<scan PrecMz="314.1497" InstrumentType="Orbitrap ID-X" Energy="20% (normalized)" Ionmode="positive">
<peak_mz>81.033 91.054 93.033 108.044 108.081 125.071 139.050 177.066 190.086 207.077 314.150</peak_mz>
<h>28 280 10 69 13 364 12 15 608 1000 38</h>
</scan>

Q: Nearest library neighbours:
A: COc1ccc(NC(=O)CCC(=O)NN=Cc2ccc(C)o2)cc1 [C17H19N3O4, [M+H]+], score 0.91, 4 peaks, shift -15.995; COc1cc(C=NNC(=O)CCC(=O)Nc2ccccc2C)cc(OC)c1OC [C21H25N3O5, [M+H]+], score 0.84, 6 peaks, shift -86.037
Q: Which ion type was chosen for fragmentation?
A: [M+H]+
Q: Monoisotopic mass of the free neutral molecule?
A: 313.1426
Q: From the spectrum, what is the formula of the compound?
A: C17H19N3O3
Q: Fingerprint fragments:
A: 91.054 = benzyl/tropylium
Q: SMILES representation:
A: N(Cc1ccccc1)C(=O)CCC(=O)NN=C(C)c1ccco1
